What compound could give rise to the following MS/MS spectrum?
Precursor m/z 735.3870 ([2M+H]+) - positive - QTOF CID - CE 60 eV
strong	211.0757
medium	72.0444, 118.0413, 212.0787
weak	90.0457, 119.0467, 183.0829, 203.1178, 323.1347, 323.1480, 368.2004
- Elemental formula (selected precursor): C42H51N6O6+
- Main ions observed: 211.0757 C14H11O2+; 72.0444 C3H6NO+
- Give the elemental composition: C21H25N3O3
- Double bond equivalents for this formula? 11
- Best-matching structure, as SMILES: CN(C)C(=O)N1CCN(C(=O)c2ccc(COc3ccccc3)cc2)CC1
- Compound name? N,N-dimethyl-4-[4-(phenoxymethyl)benzoyl]piperazine-1-carboxamide
